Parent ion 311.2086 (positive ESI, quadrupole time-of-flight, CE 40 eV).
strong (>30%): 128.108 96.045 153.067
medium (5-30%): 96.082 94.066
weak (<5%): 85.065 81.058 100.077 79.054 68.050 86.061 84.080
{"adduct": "[M+H]+", "formula": "C15H26N4O3", "precursor_ion": "C15H27N4O3+", "fragments": "153.067 C7H9N2O2+, 128.108 C7H14NO+, 96.082 C6H10N+, 96.045 C5H6NO+, 94.066 C6H8N+, 85.065 C5H9O+, 81.058 C5H7N+", "smiles": "COC1CC(CN(C)Cc2cn(C)c(=O)n(C)c2=O)N(C)C1"}
